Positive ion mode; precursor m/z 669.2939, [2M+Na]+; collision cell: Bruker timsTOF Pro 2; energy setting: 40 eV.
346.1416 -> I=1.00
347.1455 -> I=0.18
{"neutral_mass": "323.1521", "formula": "C20H21NO3"}
